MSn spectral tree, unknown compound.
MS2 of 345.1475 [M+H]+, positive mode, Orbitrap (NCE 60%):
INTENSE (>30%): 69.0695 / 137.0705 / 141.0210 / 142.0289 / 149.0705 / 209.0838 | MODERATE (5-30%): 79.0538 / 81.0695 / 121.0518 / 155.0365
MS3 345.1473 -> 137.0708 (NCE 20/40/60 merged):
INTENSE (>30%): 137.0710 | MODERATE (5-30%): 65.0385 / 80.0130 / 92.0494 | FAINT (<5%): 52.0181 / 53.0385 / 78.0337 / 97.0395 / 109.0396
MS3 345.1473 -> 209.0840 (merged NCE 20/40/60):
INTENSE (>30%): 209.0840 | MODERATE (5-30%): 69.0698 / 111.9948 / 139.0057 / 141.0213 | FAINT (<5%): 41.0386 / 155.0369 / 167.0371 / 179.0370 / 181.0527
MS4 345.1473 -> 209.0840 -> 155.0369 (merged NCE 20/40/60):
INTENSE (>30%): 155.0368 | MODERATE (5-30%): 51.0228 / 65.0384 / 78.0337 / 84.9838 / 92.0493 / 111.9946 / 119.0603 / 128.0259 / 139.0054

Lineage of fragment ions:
C18H22ClN4O+ -(C11H13ClN2)-> C7H9N2O+
C18H22ClN4O+ -(C7H8N2O)-> C11H14ClN2+ -(C4H6)-> C7H8ClN2+
1. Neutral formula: C18H21ClN4O
2. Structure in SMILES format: O=c1ccc(C2CC2)nn1CC1CCN(c2ccncc2Cl)CC1
